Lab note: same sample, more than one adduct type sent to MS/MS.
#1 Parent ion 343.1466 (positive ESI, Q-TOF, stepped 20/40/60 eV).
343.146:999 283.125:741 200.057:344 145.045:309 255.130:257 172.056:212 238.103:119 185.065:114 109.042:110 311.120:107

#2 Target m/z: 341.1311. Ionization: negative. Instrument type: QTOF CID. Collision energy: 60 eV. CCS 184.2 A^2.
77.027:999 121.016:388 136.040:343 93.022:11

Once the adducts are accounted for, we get 342.1393 from 343.1466 as [M+H]+; 342.1384 from 341.1311 as [M-H]-.
Molecular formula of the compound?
C19H19FN2O3
Write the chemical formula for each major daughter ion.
from the [M-H]- precursor, 136.040 C7H6NO2-; 121.016 C6H3NO2-; 77.027 C5H3N-
Structural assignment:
c1cc(F)ccc1C1CCCC1NC(=O)c1ccnc(C(=O)OC)c1
